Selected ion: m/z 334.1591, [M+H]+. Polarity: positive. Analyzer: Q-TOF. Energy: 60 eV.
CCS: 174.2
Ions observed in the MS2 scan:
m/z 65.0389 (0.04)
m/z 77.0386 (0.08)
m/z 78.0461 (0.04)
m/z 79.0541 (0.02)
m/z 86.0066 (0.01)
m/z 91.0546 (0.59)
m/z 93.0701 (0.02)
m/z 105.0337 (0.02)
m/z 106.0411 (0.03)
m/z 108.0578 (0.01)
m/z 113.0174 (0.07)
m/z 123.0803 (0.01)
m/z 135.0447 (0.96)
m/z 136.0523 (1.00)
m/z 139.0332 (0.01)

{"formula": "C17H23N3O2S", "groups": "methoxy; secondary amine; aniline nitrogen; benzene ring; piperidine; thiazole", "name": "N-[(2,3-dimethoxyphenyl)methyl]-1-(1,3-thiazol-2-yl)piperidin-4-amine", "smiles": "COc1cccc(CNC2CCN(c3nccs3)CC2)c1OC"}
